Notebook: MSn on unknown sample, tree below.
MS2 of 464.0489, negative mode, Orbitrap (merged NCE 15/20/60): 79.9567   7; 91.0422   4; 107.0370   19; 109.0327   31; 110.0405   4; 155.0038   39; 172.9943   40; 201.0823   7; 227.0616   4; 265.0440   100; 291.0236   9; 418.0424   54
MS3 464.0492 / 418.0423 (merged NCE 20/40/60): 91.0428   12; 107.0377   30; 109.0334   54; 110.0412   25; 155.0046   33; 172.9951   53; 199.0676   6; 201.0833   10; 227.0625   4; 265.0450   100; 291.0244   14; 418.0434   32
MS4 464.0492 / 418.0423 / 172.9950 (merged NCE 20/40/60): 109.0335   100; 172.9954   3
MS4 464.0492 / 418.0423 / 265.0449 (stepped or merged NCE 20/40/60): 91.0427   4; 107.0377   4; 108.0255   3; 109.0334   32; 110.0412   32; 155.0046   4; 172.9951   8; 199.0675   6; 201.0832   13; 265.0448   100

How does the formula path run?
C20H16ClFN3O5S-, minus CH2O2 gives C19H14ClFN3O3S-, minus C7H4ClNO gives C12H10FN2O2S-
ADDUCT	[M+HCOO]-
FORMULA	C19H15ClFN3O3S
SMILES	O=C(Nc1ccc(Cl)cc1)Nc1ccc(S(=O)(=O)Nc2ccc(F)cc2)cc1
